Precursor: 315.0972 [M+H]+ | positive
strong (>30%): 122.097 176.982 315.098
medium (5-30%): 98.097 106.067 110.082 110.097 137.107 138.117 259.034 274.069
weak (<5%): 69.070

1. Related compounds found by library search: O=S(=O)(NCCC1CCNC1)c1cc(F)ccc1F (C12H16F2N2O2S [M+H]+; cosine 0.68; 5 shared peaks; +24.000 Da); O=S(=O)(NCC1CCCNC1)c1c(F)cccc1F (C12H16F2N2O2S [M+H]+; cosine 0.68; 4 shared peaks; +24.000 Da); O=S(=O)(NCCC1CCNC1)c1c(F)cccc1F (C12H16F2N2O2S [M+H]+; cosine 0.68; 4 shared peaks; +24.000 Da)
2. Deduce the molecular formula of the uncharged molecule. C14H16F2N2O2S
3. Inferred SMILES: CC(C1CC1)N(CCC#N)S(=O)(=O)c1cccc(F)c1F
4. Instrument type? Bruker timsTOF Pro 2
5. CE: 20 eV
6. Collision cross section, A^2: 166.2
